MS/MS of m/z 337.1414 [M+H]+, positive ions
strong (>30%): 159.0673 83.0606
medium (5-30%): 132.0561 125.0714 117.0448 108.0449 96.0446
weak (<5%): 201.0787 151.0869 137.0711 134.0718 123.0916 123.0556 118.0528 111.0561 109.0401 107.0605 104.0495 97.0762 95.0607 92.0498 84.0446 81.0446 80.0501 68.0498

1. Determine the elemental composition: C17H16N6O2
2. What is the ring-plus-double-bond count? 13
3. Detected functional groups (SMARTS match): benzene ring, pyrazole
4. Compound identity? 3-{5-[3-(3-cyclopropyl-1,2,4-oxadiazol-5-yl)propyl]-1,2,4-oxadiazol-3-yl}-1H-indazole
5. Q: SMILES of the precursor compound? c1ccc2c(-c3noc(CCCc4nc(C5CC5)no4)n3)n[nH]c2c1
6. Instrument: Bruker timsTOF Pro 2
7. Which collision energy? 40 eV
8. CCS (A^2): 175.2
